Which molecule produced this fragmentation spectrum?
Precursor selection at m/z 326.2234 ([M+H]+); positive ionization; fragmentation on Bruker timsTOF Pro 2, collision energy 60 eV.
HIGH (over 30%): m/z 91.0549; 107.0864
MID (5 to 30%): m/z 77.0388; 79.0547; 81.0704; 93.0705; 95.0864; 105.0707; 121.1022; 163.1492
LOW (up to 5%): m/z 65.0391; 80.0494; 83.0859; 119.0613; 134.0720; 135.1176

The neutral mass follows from [M+H]+ as 326.2234 - 1.0073 = 325.2161 Da.
10 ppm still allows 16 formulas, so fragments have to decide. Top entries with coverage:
C17H28FN3O2 -1.3 ppm, 99%
C20H27N3O +2.2 ppm, 99%
C13H24FN9 +6.9 ppm, 99%
C17H31N3OS -8.2 ppm, 99%
Candidates C20H27N3O and C13H24FN9 explain the spectrum equally; C20H27N3O is correct (+2.2 ppm, RDBE 9).
Fragments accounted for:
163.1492 C12H19+, loss of C8H9N3O
135.1176 C10H15+, loss of C10H13N3O
121.1022 C9H13+, loss of C11H15N3O
107.0864 C8H11+, loss of C12H17N3O
Substructures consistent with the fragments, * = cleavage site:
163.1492 *C12CC3CC(C)(C1)CC(C)(C3)C2
Result: 6-(3,5-dimethyladamantane-1-carbonyl)-5H,6H,7H,8H-pyrido[4,3-d]pyrimidine | C20H27N3O | CC12CC3CC(C)(C1)CC(C(=O)N1CCc4ncncc4C1)(C3)C2
